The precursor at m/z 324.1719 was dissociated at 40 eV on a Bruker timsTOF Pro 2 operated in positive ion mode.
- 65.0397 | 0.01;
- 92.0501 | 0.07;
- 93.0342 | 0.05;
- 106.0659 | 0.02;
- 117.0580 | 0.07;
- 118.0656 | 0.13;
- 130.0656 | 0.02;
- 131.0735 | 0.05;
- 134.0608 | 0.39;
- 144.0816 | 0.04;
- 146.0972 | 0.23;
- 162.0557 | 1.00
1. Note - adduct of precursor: [M+H]+
2. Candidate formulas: C17H26NO3P (-1.3 ppm), C9H22FN9OS (-1.8 ppm), C19H21N3O2 (+3.9 ppm); 26 CHNOPSFCl formulas within 10 ppm
3. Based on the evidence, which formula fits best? C19H21N3O2
4. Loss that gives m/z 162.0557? C10H14N2
5. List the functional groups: amide; benzene ring; pyridine
6. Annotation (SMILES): CC(=O)Nc1cccc(C(=O)NCC2(c3ccccn3)CCC2)c1
7. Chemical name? 3-acetamido-N-{[1-(pyridin-2-yl)cyclobutyl]methyl}benzamide
